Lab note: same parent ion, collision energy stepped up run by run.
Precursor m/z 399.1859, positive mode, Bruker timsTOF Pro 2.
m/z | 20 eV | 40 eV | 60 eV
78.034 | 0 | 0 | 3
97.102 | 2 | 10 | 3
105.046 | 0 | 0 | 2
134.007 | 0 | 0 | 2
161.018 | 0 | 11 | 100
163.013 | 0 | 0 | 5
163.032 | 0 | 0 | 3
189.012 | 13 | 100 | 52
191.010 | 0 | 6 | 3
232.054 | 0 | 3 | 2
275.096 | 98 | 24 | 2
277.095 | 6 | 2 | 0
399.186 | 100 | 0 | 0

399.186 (C21H27N4O2S+) dominates at low energy and 161.018 (C8H5N2S+) at high energy.
adduct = [M+H]+
fragments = 275.096 C13H15N4OS+, 189.012 C9H5N2OS+, 161.018 C8H5N2S+, 97.102 C7H13+
formula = C21H26N4O2S
smiles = O=C(CC1CCCCC1)N1CCN(C(=O)c2cnc(-c3ccccn3)s2)CC1
name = 2-cyclohexyl-1-{4-[2-(pyridin-2-yl)-1,3-thiazole-5-carbonyl]piperazin-1-yl}ethan-1-one
